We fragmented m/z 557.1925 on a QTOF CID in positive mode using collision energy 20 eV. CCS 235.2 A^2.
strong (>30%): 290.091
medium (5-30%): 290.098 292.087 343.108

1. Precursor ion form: [2M+Na]+
2. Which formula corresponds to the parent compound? C14H18ClNO2
3. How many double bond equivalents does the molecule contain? 6
